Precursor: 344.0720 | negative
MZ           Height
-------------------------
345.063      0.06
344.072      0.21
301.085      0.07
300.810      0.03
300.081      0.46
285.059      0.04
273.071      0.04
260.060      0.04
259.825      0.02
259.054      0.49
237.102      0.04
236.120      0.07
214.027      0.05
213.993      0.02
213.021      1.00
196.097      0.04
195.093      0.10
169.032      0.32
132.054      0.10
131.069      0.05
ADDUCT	[M-H]-
FORMULA	C16H15N3O4S
FRAGMENTS	300.081 C15H14N3O2S-; 273.071 C14H13N2O2S-; 259.054 C13H11N2O2S-; 213.021 C9H9O4S-; 169.032 C8H9O2S-
GROUPS	carboxylic acid; nitrile; sulfonamide; benzene ring; pyridine
SMILES	Cc1cc(S(=O)(=O)NCc2ccc(C#N)cn2)cc(C(=O)O)c1C
INSTRUMENT	Bruker timsTOF Pro 2
COLLISION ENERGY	20 eV
CCS	177.5
